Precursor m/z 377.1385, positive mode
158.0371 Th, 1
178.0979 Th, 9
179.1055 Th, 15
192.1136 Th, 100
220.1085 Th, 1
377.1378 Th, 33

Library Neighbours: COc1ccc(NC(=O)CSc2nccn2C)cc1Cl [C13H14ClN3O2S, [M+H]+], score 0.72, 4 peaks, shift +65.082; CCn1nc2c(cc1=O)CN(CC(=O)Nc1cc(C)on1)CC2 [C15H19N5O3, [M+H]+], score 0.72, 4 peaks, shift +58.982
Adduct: [M+H]+
Formula: C18H21ClN4O3
Rdbe: 10
Groups: amide, methoxy, tertiary amine, benzene ring, aryl chloride
Smiles: c12nn(CC)c(=O)cc1CN(CC(=O)Nc1cc(Cl)ccc1OC)CC2
Instrument: Bruker timsTOF Pro 2
Collision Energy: 20 eV
Ccs: 202.0
